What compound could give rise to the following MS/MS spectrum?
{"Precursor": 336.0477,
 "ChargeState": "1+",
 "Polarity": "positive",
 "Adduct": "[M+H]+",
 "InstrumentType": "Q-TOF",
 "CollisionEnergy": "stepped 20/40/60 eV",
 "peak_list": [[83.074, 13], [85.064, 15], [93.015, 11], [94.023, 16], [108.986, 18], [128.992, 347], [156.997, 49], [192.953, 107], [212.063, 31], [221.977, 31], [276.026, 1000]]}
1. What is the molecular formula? C13H15ClFNO4S
2. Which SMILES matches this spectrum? O=C(O)CC1CCCCN1S(=O)(=O)c1cc(F)cc(Cl)c1
